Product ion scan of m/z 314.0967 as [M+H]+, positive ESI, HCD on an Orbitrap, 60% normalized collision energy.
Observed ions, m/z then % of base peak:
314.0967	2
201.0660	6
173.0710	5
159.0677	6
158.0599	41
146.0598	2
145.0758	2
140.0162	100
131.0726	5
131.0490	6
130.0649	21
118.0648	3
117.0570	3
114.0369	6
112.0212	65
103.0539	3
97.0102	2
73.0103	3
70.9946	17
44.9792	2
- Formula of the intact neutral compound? C16H15N3O2S
- Tentative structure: Cc1nc(C)c(C(=O)NCc2ccc(-c3ccco3)nc2)s1
